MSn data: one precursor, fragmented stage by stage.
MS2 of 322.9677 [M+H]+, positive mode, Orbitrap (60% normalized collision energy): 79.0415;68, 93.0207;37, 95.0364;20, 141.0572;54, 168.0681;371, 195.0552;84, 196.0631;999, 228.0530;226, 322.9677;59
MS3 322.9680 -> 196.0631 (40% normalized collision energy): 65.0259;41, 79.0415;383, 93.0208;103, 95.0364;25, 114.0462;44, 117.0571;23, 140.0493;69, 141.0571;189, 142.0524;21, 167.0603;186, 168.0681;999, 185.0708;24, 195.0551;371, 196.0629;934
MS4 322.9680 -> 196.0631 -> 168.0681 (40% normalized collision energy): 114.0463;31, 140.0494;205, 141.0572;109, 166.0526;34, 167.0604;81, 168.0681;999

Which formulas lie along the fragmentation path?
C12H8IN2O+ -(I)-> C12H8N2O+ -(CO)-> C11H8N2+
{"formula": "C12H7IN2O", "name": "2-(4-iodophenyl)[1,3]oxazolo[4,5-b]pyridine", "smiles": "c1cc(I)ccc1-c1nc2ncccc2o1"}
